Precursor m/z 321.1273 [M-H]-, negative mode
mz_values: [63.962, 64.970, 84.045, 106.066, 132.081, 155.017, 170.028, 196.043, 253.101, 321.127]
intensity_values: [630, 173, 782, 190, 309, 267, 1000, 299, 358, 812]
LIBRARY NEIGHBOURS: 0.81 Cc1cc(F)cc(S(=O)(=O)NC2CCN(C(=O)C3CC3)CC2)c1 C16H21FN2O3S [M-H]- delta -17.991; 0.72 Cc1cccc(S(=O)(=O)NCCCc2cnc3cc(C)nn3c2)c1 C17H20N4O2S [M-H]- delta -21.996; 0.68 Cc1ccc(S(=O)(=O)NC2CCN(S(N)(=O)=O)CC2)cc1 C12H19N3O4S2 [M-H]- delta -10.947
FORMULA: C16H22N2O3S
RDBE: 7
SMILES: C1CC1C(=O)N1CCC(NS(=O)(=O)c2ccccc2C)CC1
INSTRUMENT: Orbitrap ID-X
COLLISION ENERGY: NCE 45
